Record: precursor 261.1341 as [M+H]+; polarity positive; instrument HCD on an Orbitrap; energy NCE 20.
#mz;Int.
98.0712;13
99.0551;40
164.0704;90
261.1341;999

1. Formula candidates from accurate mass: C13H24OS2 (-0.1 ppm), C10H20ClF3N2 (+0.4 ppm), C8H17ClN8 (+1.4 ppm), C13H16N4O2 (-1.9 ppm), C12H20O6 (+3.2 ppm); 6 CHNOPSFCl formulas within 5 ppm
2. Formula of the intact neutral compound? C13H16N4O2
3. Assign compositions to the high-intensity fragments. 164.0704 C9H10NO2+
4. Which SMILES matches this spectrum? CC(C)c1cc(C(=O)Nc2ccnn2C)cc(=O)[nH]1
